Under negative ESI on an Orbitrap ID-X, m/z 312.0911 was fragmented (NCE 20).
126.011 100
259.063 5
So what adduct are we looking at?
[M-H]-
Molecular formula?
C17H16ClN3O
In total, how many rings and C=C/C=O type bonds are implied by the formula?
11
Groups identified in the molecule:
nitrile; urea; benzene ring; aryl chloride
Resolved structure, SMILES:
C(=O)(Nc1ccc(Cl)cc1)N(CCC#N)Cc1ccccc1
